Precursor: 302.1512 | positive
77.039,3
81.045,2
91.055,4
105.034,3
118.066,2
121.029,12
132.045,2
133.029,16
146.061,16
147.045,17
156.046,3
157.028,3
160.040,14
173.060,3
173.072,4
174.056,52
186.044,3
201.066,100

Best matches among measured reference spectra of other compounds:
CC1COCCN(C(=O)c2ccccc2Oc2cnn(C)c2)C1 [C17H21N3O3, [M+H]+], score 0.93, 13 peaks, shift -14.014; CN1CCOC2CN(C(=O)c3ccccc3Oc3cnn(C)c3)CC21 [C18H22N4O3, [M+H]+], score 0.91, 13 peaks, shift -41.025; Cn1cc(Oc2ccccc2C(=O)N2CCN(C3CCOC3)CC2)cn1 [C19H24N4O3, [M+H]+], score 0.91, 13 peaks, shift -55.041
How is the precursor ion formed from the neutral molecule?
[M+H]+
Formula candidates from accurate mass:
C11H22F3N3OS (+1.2 ppm), C16H19N3O3 (+4.3 ppm), C11H17F2N7O (-7.8 ppm), C13H20F5NO (-8.6 ppm); 29 CHNOPSFCl formulas within 10 ppm
State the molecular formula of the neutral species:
C16H19N3O3
What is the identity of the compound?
2-[(1-methyl-1H-pyrazol-4-yl)oxy]-N-(oxan-3-yl)benzamide
Annotated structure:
Cn1cc(Oc2ccccc2C(=O)NC2CCCOC2)cn1
MS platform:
Bruker timsTOF Pro 2
Collision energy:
40 eV
